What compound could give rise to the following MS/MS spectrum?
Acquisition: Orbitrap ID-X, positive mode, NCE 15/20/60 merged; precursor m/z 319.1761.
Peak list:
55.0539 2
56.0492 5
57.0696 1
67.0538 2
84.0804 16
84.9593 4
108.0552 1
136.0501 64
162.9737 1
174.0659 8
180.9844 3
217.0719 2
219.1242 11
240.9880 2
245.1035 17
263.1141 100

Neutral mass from [M+H]+: 319.1761 - 1.0073 = 318.1688 Da.
Exam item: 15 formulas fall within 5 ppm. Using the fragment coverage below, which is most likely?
C16H22N4O3 -1.2 ppm, 96%
C12H26F3N2O2P +1.3 ppm, 68%
C10H23N8O2P +2.1 ppm, 92%
C9H22N10OS -3.3 ppm, 88%
Fragment-based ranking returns C16H22N4O3; error = -1.2 ppm, RDBE = 8.
Main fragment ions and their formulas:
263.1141 C12H15N4O3+, loss of butene (C4H8)
245.1035 C12H13N4O2+, loss of C4H10O
219.1242 C11H15N4O+, loss of C5H8O2 (Boc group as isobutene + CO2)
174.0659 C9H8N3O+, loss of C7H15NO2
136.0501 C6H6N3O+, loss of C10H17NO2
84.0804 C5H10N+, loss of C11H13N3O3; tetrahydropyridinium (piperidine type)
56.0492 C3H6N+, loss of C13H17N3O3
Assigned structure CC(C)(C)OC(=O)N1CCC(n2c(=O)[nH]c3ncccc32)CC1; molecular formula C16H22N4O3.
